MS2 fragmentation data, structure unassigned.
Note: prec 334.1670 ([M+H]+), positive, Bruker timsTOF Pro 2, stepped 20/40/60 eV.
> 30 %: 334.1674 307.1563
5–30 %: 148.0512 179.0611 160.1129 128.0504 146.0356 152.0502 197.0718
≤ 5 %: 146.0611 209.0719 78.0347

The [M+H]+ assignment implies a neutral mass of 334.1670 - 1.0073 = 333.1597 Da.
Even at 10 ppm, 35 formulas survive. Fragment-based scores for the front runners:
C11H21ClFN9 +1.4 ppm, 64%
C19H19N5O +2.3 ppm, 95%
C11H20F5N5O +2.8 ppm, 60%
C19H27NS2 +3.7 ppm, 60%
C9H25FN5O5P +6.0 ppm, 69%
Given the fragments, C19H19N5O is the most plausible formula (+2.3 ppm; RDBE 13).
Diagnostic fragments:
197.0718 C12H9N2O+, loss of C7H11N3
179.0611 C12H7N2+, loss of C7H13N3O
160.1129 C11H14N+, loss of C8H6N4O
152.0502 C11H6N+, loss of C8H14N4O
146.0611 C9H8NO+, loss of C10H12N4
128.0504 C9H6N+, loss of C10H14N4O
Substructures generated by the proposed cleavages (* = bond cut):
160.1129 *N1CCCC(C)c2ccccc21
Record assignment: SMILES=CC1CCCN(C(=O)c2ccc(-n3cncn3)nc2)c2ccccc21; formula=C19H19N5O
